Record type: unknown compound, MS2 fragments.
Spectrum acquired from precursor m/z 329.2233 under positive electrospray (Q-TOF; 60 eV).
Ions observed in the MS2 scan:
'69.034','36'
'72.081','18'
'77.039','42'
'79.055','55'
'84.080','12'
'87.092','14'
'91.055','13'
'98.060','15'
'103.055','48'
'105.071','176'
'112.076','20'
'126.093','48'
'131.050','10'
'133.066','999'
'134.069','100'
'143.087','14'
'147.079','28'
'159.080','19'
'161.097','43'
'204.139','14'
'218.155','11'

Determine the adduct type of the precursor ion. [M+H]+
Neutral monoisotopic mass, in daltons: 328.2151
Parent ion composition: C20H29N2O2+
What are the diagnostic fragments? 77.039 = phenyl
Provide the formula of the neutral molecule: C20H28N2O2
Q: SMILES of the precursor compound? O=C(C1CC1)N1CCCN(CCCc2ccc3c(c2)CCO3)CC1
Identify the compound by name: 1-cyclopropanecarbonyl-4-[3-(2,3-dihydro-1-benzofuran-5-yl)propyl]-1,4-diazepane
